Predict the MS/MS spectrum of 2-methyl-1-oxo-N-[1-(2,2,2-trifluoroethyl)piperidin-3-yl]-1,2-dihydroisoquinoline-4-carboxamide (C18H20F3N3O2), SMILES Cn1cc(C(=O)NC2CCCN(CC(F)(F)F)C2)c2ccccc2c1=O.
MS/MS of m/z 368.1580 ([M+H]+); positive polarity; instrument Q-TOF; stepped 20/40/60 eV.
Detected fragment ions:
89.039 10
103.054 2
131.050 7
143.037 2
158.060 8
186.055 100
368.159 11
Collision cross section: 185.1
